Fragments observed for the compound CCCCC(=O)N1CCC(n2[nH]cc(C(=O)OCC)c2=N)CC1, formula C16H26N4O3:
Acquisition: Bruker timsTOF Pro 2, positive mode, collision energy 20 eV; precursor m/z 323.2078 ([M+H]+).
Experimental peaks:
# Peak m/z  rel. int.  Annotation
84.081  30  C5H10N+
110.035  2  C4H4N3O+
156.077  6  C6H10N3O2+
168.077  7  C7H10N3O2+
168.139  27  C10H18NO+
239.151  29  C11H19N4O2+
277.166  84  C14H21N4O2+
305.197  2  C16H25N4O2+
323.208  100  C16H27N4O3+
